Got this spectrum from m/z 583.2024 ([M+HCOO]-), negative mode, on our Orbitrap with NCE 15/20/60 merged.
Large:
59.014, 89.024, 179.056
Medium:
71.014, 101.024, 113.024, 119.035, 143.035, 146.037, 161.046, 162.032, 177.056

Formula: C26H34O12
Fragments: 179.056 C6H11O6-, 89.024 C3H5O3-, 59.014 C2H3O2-
Rdbe: 10
Smiles: COc1ccc(C(OC2OC(CO)C(O)C(O)C2O)C(CO)Oc2ccc(C=CCO)cc2OC)cc1O
